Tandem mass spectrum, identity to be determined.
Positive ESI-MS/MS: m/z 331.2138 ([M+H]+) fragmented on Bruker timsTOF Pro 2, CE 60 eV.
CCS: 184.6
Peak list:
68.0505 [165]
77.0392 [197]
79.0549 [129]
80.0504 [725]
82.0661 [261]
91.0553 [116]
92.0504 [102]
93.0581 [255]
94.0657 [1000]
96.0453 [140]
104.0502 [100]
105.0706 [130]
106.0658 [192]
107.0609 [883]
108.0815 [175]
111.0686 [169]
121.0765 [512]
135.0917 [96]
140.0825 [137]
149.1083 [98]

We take [M+H]+, so the intact neutral weighs 331.2138 - 1.0073 = 330.2065 Da.
With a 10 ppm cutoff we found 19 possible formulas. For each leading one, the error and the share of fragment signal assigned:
C15H27FN4O3 -0.6 ppm, 98%
C16H31N2O3P -2.1 ppm, 98%
C18H26N4O2 +2.9 ppm, 100%
C15H30N4O2S -7.3 ppm, 98%
C11H23FN10O +7.5 ppm, 100%
Equal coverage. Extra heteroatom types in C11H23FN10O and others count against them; C18H26N4O2 stands (+2.9 ppm, RDBE 8).
Annotated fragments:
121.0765 C7H9N2+, loss of C11H18N2O2
107.0609 C6H7N2+, loss of C12H20N2O2
94.0657 C6H8N+, loss of C12H19N3O2
93.0581 C6H7N+, loss of C12H20N3O2
82.0661 C5H8N+, loss of C13H19N3O2
80.0504 C5H6N+, loss of C13H21N3O2
77.0392 C6H5+, loss of C12H22N4O2; phenyl
Taken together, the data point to 4-[(3S,4S)-1-[2-(2,5-dimethylphenoxy)ethyl]-4-methoxypyrrolidin-3-yl]-1-methyl-1H-1,2,3-triazole (C18H26N4O2; COC1CN(CCOc2cc(C)ccc2C)CC1c1cn(C)nn1).
